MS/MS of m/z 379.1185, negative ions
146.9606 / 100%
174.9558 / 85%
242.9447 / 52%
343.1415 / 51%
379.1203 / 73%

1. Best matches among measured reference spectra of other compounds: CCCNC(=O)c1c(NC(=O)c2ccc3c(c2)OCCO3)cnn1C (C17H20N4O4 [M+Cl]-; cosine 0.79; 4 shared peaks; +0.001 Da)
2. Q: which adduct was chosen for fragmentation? [M+Cl]-
3. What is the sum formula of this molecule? C17H20N4O4
4. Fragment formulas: 343.1415 C17H19N4O4-
5. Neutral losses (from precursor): ClH (hydrogen chloride) to 343.1415
6. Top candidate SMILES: COc1cc(C(=O)NC2CN(c3cnccn3)C2)cc(OC)c1OC
7. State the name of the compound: 3,4,5-trimethoxy-N-[1-(pyrazin-2-yl)azetidin-3-yl]benzamide
8. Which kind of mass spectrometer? Orbitrap ID-X
9. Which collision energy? NCE 15/20/60 merged
